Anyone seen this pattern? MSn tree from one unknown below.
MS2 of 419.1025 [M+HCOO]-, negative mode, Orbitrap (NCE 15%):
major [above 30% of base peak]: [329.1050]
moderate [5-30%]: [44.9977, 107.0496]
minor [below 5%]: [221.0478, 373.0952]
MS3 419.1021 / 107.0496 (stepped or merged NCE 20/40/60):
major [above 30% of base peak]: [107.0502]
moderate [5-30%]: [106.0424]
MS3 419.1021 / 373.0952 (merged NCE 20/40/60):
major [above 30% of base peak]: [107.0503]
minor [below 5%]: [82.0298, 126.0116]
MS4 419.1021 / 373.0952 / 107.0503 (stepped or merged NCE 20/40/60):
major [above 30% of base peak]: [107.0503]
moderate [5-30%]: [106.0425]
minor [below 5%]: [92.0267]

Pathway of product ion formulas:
C20H20ClN2O6-, minus C13H13ClN2O5 gives C7H7O-
C20H20ClN2O6-, minus CH2O2 gives C19H18ClN2O4-, minus C12H11ClN2O3 gives C7H7O-
Question: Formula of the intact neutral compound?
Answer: C19H19ClN2O4
Question: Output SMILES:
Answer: Cc1ccccc1OCC(=O)NCC1CN(c2cccc(Cl)c2)C(=O)O1
